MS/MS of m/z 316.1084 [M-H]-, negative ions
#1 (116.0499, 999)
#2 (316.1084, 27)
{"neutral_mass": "317.1164", "formula": "C19H15N3O2", "fragments": "116.0499 C8H6N-", "smiles": "O=C(NCc1ccc(-c2ccoc2)nc1)c1c[nH]c2ccccc12", "instrument": "Orbitrap ID-X", "collision_energy": "45% (normalized)"}
